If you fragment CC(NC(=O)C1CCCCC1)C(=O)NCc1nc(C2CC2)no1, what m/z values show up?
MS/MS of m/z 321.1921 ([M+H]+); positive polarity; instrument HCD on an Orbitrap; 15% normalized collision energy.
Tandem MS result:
Abundant [30-100%]: [182.1175 [C10H16NO2+]]
Less abundant [5-30%]: [44.0495 [C2H6N+] / 154.1225 [C9H16NO+]]
Low abundance [0-5%]: [83.0856 [C6H11+]]
